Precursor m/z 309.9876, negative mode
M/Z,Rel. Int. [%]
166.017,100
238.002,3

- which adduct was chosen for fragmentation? [M-H]-
- Give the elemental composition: C11H6ClN3O6
- Which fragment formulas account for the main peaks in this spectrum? 166.017 C7H5ClN3-
- How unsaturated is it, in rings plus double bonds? 10
- Inferred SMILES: N#Cc1cc(NC(=O)C(=O)O)c(Cl)c(NC(=O)C(=O)O)c1
- Compound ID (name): Lodoxamide
- Instrument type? Orbitrap ID-X
- Energy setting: 20% (normalized)
